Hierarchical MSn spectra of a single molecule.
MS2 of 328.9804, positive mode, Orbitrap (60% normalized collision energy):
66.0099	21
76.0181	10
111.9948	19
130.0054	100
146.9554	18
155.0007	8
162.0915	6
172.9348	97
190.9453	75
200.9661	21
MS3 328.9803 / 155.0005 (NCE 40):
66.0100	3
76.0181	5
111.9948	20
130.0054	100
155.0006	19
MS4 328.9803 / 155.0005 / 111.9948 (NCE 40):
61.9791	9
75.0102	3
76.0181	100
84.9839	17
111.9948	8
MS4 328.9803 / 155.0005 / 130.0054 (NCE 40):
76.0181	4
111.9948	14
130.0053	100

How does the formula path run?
C11H11BrClN4O+, minus C5H7BrN2 gives C6H4ClN2O+, minus CHNO gives C5H3ClN+
adduct	[M+H]+
formula	C11H10BrClN4O
smiles	CCn1ncc(Br)c1C(=O)Nc1ccc(Cl)cn1
